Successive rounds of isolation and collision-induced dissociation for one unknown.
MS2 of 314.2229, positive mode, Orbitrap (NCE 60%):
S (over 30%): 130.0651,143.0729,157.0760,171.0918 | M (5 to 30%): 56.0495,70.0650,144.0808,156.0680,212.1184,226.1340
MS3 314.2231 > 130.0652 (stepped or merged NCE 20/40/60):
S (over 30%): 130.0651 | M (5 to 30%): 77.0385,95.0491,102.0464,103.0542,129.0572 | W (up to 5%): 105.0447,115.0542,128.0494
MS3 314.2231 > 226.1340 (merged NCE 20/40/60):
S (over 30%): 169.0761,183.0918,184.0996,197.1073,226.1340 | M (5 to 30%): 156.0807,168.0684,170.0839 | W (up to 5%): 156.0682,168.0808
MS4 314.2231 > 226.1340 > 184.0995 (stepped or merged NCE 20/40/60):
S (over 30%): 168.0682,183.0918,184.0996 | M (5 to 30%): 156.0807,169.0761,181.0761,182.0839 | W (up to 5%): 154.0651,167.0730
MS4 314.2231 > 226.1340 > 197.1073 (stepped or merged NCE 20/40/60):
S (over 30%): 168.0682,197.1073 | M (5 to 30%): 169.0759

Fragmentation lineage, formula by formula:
C19H28N3O+ -(C10H20N2O)-> C9H8N+
C19H28N3O+ -(C5H12O)-> C14H16N3+ -(C2H4N)-> C12H12N2+
C19H28N3O+ -(C5H12O)-> C14H16N3+ -(CH3N)-> C13H13N2+
Q: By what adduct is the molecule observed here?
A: [M+H]+
Q: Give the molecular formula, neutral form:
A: C19H27N3O
Q: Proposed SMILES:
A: CC(C)(C)C(O)CN1CCN(c2ccnc3ccccc23)CC1
